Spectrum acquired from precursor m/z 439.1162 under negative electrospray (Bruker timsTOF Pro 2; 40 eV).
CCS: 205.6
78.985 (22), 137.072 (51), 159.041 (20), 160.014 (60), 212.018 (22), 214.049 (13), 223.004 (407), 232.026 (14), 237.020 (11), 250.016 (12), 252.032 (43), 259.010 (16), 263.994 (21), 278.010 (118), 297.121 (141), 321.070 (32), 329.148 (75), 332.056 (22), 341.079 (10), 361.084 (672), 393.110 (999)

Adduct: [M+HCOO]-
Formula: C16H21F3N2O4S
Fragments: 393.110 C16H20F3N2O4S-, 361.084 C15H16F3N2O3S-, 297.121 C15H16F3N2O-
Groups: amide; sulfone; methoxy; secondary amine; benzene ring; piperidine; trifluoromethyl
Smiles: COC1CNCCC1C(=O)NCc1cc(C(F)(F)F)cc(S(C)(=O)=O)c1
